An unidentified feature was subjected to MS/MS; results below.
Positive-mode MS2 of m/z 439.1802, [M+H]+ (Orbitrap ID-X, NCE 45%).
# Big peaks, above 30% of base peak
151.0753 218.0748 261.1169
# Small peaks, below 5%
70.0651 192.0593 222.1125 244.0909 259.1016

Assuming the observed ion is [M+H]+, M is 439.1802 - 1.0073 = 438.1729 Da.
106 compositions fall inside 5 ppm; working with C23H26N4O3S (+0.8 ppm; RDBE 13).
Fragment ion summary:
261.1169 C13H17N4S+, loss of C10H10O3
222.1125 C12H16NO3+, loss of C11H11N3S
218.0748 C11H12N3S+, loss of C12H15NO3
192.0593 C9H10N3S+, loss of C14H17NO3
151.0753 C9H11O2+, loss of C14H16N4OS
Substructure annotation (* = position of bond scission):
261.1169 *N1CCN(c2ccc(-c3nc(C)cs3)cn2)CC1
192.0593 *N(*)c1ccc(-c2nc(C)cs2)cn1
151.0753 *Cc1ccc(OC)c(OC)c1
Compound: 2-(3,4-DIMETHOXYPHENYL)-1-{4-[5-(4-METHYL-1,3-THIAZOL-2-YL)PYRIDIN-2-YL]PIPERAZIN-1-YL}ETHAN-1-ONE. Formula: C23H26N4O3S. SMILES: COc1ccc(CC(=O)N2CCN(c3ccc(-c4nc(C)cs4)cn3)CC2)cc1OC.
